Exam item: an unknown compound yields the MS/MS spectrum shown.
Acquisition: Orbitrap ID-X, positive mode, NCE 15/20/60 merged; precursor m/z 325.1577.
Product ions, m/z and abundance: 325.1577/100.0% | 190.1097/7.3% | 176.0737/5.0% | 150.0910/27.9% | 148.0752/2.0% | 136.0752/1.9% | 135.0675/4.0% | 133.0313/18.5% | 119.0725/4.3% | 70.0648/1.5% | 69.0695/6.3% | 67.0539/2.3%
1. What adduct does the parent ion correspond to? [M+H]+
2. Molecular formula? C16H24N2O3S
3. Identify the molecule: 3-{[4-(3-methoxyphenyl)piperazin-1-yl]methyl}-1lambda6-thiolane-1,1-dione
4. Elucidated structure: COc1cccc(N2CCN(CC3CCS(=O)(=O)C3)CC2)c1
